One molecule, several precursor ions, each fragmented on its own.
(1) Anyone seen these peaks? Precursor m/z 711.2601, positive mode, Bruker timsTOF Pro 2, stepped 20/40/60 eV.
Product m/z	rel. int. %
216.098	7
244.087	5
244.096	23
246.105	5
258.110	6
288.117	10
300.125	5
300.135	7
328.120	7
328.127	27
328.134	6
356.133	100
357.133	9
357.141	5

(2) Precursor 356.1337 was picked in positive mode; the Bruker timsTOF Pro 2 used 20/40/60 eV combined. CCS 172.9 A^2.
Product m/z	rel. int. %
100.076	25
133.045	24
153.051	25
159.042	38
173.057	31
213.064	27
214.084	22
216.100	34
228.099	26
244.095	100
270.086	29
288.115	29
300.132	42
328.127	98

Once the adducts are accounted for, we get 355.1264 from 711.2601 as [2M+H]+; 355.1264 from 356.1337 as [M+H]+.
{"formula": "C15H16F3N5O2", "fragments": "from the [2M+H]+ precursor, 356.133 C15H17F3N5O2+, 258.110 C13H15F3NO+", "smiles": "N1(C(=O)Cn2cnnn2)CC(c2cccc(C(F)(F)F)c2)OCC1C"}
